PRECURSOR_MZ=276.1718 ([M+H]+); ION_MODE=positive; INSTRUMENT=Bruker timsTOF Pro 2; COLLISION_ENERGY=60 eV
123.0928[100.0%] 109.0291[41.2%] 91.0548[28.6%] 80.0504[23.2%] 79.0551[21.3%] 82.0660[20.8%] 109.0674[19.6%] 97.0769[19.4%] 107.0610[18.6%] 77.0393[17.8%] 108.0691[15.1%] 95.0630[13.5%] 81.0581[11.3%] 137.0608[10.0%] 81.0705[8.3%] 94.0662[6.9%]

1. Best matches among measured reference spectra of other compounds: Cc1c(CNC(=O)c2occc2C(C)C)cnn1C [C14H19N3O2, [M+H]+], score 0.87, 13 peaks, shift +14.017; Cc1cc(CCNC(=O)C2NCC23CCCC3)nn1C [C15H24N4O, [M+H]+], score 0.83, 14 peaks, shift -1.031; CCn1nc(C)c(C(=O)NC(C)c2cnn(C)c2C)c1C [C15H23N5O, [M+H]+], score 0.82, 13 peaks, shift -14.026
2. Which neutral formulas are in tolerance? C15H21N3O2 (+4.2 ppm), C10H22ClN7 (+7.3 ppm), C12H25N3O2S (-8.1 ppm), C12H22F5N (-9.9 ppm); 11 CHNOPSFCl formulas within 10 ppm
3. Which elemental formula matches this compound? C15H21N3O2
4. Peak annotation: 123.0928 C7H11N2+; 109.0674 C7H9O+; 107.0610 C6H7N2+; 97.0769 C5H9N2+; 91.0548 C7H7+; 80.0504 C5H6N+; 79.0551 C6H7+; 77.0393 C6H5+
5. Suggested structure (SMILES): Cc1nn(C)cc1C(C)NC(=O)c1occc1C(C)C
